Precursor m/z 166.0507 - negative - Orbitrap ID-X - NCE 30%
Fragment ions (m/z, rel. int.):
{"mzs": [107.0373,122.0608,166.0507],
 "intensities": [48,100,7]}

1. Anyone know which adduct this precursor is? [M-H]-
2. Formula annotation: C8H9NO3
3. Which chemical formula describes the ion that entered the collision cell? C8H8NO3-
4. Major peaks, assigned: 122.0608 C7H8NO-; 107.0373 C6H5NO-
5. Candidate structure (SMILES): CCc1c[nH]c(=O)c(C(=O)O)c1
